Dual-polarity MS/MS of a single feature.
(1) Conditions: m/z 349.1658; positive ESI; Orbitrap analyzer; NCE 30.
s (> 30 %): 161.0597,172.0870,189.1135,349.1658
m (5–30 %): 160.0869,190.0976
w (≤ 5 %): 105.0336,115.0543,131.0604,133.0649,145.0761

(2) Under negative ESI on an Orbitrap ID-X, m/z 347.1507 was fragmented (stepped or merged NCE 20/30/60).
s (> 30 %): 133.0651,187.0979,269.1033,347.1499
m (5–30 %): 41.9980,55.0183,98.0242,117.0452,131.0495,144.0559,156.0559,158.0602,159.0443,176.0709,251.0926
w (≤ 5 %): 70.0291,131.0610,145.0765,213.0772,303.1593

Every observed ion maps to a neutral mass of 348.1585 from 349.1658 as [M+H]+; 348.1580 from 347.1507 as [M-H]-.
Based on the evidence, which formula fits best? C20H20N4O2
Main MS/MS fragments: from the [M-H]- precursor, 269.1033 C14H13N4O2-; 187.0979 C10H11N4-; 159.0443 C10H7O2-; 158.0602 C10H8NO-; 133.0651 C9H9O-
Q: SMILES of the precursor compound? Cn1cc(-c2ncccc2CNC(=O)CCC(=O)c2ccccc2)cn1
